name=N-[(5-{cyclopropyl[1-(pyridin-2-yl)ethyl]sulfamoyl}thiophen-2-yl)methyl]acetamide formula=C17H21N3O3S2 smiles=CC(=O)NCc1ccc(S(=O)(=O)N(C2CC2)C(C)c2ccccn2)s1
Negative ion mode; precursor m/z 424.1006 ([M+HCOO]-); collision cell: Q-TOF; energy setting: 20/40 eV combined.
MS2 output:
> (152.019, 61) C7H6NOS-
> (225.068, 52)
> (307.057, 6) C14H15N2O2S2-
> (307.060, 11)
> (378.095, 100) C17H20N3O3S2-
> (378.103, 31)
CCS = 189.7
